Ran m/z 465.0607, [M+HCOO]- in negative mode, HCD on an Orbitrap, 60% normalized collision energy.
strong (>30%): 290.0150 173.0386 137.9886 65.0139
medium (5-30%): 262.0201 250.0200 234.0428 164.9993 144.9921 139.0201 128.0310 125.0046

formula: C19H15ClF2N4OS
rdbe: 13
smiles: N(C(=O)CSc1cc(NCc2ccc(Cl)cc2)ncn1)c1cc(F)ccc1F
